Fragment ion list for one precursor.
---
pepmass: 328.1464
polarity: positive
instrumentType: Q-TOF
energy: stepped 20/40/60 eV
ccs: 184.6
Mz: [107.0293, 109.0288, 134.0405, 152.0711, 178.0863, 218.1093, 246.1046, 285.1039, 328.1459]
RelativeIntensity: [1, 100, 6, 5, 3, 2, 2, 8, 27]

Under [M+H]+, neutral M equals 328.1464 - 1.0073 = 327.1391 Da.
Of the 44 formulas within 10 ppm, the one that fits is C18H18FN3O2 (+2.5 ppm, RDBE 11).
Formulas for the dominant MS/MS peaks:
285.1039 C16H14FN2O2+, loss of C2H5N
152.0711 C8H10NO2+, loss of C10H9FN2
134.0405 C8H5FN+, loss of C10H14N2O2
109.0288 C6H5O2+, loss of C12H14FN3
Which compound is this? 4-fluoro-3-{[4-(5-methylfuran-2-carbonyl)piperazin-1-yl]methyl}benzonitrile, C18H18FN3O2, SMILES Cc1ccc(C(=O)N2CCN(Cc3cc(C#N)ccc3F)CC2)o1.
